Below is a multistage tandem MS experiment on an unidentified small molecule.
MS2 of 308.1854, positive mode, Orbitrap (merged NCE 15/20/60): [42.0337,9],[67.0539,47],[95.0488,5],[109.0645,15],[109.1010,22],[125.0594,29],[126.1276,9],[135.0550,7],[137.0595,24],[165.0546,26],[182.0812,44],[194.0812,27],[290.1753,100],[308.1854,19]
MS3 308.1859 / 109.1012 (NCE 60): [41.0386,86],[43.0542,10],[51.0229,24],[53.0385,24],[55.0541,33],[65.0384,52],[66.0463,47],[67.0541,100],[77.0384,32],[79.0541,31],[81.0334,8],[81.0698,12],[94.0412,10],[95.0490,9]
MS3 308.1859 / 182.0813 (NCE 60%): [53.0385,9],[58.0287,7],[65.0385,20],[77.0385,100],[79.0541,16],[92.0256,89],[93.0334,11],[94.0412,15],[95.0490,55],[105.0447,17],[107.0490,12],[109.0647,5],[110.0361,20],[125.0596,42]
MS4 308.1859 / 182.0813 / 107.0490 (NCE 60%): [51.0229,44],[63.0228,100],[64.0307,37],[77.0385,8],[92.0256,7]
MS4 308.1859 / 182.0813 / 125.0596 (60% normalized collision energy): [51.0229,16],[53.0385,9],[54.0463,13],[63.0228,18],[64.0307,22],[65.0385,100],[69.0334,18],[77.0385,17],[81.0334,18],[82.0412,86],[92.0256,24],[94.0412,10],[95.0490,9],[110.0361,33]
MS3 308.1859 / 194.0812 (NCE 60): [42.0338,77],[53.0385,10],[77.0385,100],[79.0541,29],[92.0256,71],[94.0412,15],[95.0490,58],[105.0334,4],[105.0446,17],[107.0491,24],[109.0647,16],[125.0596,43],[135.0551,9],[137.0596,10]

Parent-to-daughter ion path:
C17H26NO4+, minus C9H13NO4 gives C8H13+
C17H26NO4+, minus C8H14O gives C9H12NO3+, minus C2H5NO2 gives C7H7O+
C17H26NO4+, minus C8H14O gives C9H12NO3+, minus C2H3NO gives C7H9O2+
C17H26NO4+, minus C7H14O gives C10H12NO3+
ADDUCT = [M+H]+
FORMULA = C17H25NO4
SMILES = COc1cccc(OCC(=O)NCC(O)C2CCCCC2)c1
